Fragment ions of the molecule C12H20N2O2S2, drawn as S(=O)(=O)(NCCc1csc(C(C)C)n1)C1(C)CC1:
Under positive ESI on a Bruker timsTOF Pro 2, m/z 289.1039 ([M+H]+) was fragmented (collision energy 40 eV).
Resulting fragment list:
data = {
    84.081: 88,
    85.011: 318,
    100.022: (69, "C4H6NS+"),
    112.022: (64, "C5H6NS+"),
    127.045: (85, "C6H9NS+"),
    138.038: (211, "C7H8NS+"),
    139.045: (695, "C7H9NS+"),
    141.061: (234, "C7H11NS+"),
    142.069: (438, "C7H12NS+"),
    154.069: (999, "C8H12NS+")
}
Ion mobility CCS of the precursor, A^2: 162.1
